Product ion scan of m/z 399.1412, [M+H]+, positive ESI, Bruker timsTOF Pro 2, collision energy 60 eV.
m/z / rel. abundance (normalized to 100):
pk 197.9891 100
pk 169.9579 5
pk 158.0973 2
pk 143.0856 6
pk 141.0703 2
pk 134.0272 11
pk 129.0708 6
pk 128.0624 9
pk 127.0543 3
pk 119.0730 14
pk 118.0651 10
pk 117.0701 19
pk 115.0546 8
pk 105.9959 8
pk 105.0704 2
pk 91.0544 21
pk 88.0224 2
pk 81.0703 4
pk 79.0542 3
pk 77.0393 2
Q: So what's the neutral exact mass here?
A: 398.1334
Q: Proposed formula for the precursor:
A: C18H27N2O4S2+
Q: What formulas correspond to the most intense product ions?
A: 197.9891 C4H8NO4S2+, 117.0701 C9H9+, 91.0544 C7H7+
Q: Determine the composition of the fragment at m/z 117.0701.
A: C9H9+
Q: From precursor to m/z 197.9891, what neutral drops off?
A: C14H19N
Q: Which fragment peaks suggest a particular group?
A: 91.0544 = benzyl/tropylium
Q: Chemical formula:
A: C18H26N2O4S2
Q: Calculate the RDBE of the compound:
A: 7
Q: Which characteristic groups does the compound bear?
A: sulfonamide, benzene ring
Q: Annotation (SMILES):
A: O=S1(=O)CCN(S(=O)(=O)N2CC3(CCCCC3)C2c2ccccc2)CC1
